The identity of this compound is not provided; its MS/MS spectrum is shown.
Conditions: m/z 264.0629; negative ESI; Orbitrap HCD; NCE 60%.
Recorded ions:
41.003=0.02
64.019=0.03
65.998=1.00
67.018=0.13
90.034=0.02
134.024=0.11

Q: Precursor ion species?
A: [M-H]-
Q: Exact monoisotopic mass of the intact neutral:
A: 265.0699
Q: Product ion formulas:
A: 134.024 C7H4NO2-, 67.018 C4H3O-, 65.998 C3NO-
Q: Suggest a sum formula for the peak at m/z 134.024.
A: C7H4NO2-
Q: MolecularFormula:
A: C11H11N3O5
Q: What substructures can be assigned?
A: amide, alcohol, furan
Q: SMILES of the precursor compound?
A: NC(=O)C(O)CNC(=O)c1cc(-c2ccco2)on1
